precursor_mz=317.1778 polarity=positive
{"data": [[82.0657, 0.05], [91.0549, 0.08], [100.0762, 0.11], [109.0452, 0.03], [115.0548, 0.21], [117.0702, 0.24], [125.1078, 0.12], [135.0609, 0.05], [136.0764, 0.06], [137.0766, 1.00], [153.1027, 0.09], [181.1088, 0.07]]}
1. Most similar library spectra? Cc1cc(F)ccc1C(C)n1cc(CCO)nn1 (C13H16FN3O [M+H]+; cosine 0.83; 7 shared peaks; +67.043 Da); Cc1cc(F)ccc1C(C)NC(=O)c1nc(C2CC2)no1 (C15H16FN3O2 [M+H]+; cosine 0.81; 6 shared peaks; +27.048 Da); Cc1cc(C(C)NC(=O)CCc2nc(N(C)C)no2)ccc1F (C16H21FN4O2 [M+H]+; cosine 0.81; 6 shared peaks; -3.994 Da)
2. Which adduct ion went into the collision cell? [M+H]+
3. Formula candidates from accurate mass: C9H23ClF2N8 (+0.9 ppm), C17H21FN4O (+1.8 ppm), C14H25FN4OS (-8.8 ppm); 25 CHNOPSFCl formulas within 10 ppm
4. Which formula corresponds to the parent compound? C17H21FN4O
5. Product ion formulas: 181.1088 C8H13N4O+, 137.0766 C9H10F+, 135.0609 C9H8F+, 117.0702 C9H9+, 100.0762 C5H10NO+, 82.0657 C5H8N+
6. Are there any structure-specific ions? 109.0452 = fluorobenzyl
7. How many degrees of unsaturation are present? 9
8. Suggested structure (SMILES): C1CCC(=O)N(Cc2cn(C(C)c3ccc(F)cc3C)nn2)C1
9. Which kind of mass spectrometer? Bruker timsTOF Pro 2
10. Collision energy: 40 eV
11. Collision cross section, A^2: 177.7
